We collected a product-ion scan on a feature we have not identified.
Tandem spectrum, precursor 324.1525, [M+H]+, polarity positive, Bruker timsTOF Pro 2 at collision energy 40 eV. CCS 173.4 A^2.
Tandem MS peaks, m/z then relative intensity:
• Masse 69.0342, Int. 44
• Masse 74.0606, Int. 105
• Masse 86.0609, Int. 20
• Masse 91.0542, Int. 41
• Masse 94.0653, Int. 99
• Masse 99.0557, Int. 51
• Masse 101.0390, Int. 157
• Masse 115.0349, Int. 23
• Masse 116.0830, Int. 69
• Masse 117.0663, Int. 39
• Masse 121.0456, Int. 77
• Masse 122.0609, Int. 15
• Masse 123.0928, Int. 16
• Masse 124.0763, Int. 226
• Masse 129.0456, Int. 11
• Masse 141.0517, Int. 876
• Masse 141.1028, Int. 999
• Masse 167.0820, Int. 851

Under [M+H]+, neutral M equals 324.1525 - 1.0073 = 323.1452 Da.
34 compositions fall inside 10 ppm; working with C16H19F2N3O2 (+2.1 ppm; RDBE 8).
Diagnostic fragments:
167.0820 C8H11N2O2+, loss of C8H9F2N
141.1028 C7H13N2O+, loss of C9H7F2NO
141.0517 C8H7F2+, loss of C8H13N3O2
116.0830 C4H10N3O+, loss of C12H10F2O
101.0390 C8H5+, loss of C8H15F2N3O2
94.0653 C6H8N+, loss of C10H12F2N2O2
74.0606 C3H8NO+, loss of C13H12F2N2O
Substructure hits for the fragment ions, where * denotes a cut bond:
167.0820 *C(=O)N1CC(NC(=O)C2CC2)C1
141.1028 *N1CC(NC(=O)C2CC2)C1
141.0517 *C(C)c1cccc(F)c1F
116.0830 *NC(=O)N1CC(N*)C1
Structure: CC(NC(=O)N1CC(NC(=O)C2CC2)C1)c1cccc(F)c1F (C16H19F2N3O2).
